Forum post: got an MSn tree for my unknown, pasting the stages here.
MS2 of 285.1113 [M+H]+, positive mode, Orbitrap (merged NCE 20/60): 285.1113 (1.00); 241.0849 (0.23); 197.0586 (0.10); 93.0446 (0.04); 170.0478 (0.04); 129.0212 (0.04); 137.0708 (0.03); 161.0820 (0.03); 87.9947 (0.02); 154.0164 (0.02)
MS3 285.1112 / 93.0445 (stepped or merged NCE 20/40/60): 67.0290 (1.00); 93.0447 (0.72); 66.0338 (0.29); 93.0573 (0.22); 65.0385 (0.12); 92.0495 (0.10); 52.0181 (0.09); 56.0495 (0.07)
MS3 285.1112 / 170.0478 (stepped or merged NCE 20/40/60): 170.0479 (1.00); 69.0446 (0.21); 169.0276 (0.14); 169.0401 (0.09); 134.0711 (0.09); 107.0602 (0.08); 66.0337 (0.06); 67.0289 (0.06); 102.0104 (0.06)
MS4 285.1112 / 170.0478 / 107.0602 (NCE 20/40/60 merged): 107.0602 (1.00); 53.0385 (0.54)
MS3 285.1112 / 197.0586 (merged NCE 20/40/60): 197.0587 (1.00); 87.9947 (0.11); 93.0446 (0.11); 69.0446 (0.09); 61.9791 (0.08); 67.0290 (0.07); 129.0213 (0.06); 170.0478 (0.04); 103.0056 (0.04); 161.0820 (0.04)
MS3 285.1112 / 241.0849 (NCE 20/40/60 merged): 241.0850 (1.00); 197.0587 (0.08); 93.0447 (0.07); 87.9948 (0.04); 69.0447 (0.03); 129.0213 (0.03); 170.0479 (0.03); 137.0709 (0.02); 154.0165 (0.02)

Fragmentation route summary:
C12H18ClN4O2+, minus C5H9NO2 gives C7H9ClN3+
C12H18ClN4O2+, minus C4H8O2 gives C8H10ClN4+
C12H18ClN4O2+, minus C2H4O gives C10H14ClN4O+
1. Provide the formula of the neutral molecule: C12H17ClN4O2
2. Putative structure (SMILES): Clc1cc(N2CCOCC2)nc(N2CCOCC2)n1
